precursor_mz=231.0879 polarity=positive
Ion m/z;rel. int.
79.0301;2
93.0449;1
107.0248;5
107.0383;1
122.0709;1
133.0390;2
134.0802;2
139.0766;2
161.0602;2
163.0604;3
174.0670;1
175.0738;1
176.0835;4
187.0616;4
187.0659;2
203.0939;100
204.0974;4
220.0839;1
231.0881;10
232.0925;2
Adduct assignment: [M+H-NH3]+. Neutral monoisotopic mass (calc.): 247.1069. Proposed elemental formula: C11H13N5O2. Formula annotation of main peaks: 203.0939 C10H11N4O+; 187.0616 C9H7N4O+. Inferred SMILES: Cc1noc2ncnc(N(CC(N)=O)C3CC3)c12. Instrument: Bruker timsTOF Pro 2. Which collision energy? 20/40/60 eV combined. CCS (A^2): 143.9.
